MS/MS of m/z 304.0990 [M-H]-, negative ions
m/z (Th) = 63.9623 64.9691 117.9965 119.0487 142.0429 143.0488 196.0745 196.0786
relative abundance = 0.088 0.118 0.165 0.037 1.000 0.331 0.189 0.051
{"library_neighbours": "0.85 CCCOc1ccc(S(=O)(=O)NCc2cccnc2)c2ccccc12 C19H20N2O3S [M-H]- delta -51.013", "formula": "C16H19NO3S", "smiles": "C=CCNS(=O)(=O)c1ccc(OCCC)c2ccccc12", "instrument": "Bruker timsTOF Pro 2", "collision_energy": "40 eV", "ccs": "175.1"}
